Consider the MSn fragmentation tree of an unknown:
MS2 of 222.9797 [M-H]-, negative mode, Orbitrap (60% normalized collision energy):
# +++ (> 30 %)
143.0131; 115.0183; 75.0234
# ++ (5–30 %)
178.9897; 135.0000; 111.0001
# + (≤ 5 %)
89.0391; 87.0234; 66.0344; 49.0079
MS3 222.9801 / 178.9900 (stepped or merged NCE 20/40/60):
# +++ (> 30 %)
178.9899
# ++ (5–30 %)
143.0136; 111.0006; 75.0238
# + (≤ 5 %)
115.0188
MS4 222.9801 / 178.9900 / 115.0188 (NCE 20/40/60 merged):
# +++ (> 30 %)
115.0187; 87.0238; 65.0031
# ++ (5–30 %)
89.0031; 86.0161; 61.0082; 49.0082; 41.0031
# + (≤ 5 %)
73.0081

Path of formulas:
C10H4ClO4-, minus CO2 gives C9H4ClO2-, minus CHClO gives C8H3O-
Which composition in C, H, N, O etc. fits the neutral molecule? C10H5ClO4
Suggested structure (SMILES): c1c(Cl)ccc2c(=O)cc(C(=O)O)oc12
